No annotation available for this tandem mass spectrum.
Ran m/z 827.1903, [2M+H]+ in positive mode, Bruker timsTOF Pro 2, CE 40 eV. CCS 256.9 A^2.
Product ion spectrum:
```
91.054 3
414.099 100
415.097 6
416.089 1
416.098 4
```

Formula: C19H18F3NO4S
Resolved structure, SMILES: FC(F)(F)C1(O)CCN(C(=O)c2cccc(S(=O)(=O)Cc3ccccc3)c2)C1
